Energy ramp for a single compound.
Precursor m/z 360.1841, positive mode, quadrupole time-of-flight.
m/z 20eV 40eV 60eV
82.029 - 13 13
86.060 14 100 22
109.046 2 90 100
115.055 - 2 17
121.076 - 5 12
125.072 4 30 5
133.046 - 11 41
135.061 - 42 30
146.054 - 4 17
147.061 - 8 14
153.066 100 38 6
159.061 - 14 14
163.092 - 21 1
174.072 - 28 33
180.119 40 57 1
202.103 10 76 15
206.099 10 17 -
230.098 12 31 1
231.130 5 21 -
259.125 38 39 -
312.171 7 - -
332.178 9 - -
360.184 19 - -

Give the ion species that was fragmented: [M+H]+
What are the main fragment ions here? 206.099 C12H13FNO+; 180.119 C11H15FN+; 174.072 C11H9FN+; 163.092 C11H12F+; 159.061 C11H8F+; 147.061 C10H8F+; 146.054 C10H7F+; 135.061 C9H8F+
Determine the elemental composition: C18H22FN5O2
Top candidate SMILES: n1nn(CC(=O)N(C)C)cc1C(=O)N1CCCC1Cc1ccc(F)cc1
